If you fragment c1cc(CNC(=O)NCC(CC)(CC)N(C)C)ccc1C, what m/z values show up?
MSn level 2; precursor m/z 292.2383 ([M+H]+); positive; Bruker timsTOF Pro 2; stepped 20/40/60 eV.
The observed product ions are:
77.039;0.11[C6H5+] 79.054;0.10[C6H7+] 100.112;0.72[C6H14N+] 103.054;0.07[C8H7+] 105.070;0.70[C8H9+] 247.181;1.00[C15H23N2O+] 292.239;0.25[C17H30N3O+]
Collision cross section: 171.1
